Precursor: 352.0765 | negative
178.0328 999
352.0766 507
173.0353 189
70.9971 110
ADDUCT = [M-H]-
FORMULA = C18H15N3O3S
RDBE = 13
SMILES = Cc1ccc(-c2nc(C)c(C(=O)Nc3ccc4oc(C)nc4c3)s2)o1
INSTRUMENT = Bruker timsTOF Pro 2
COLLISION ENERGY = 20 eV
CCS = 193.4
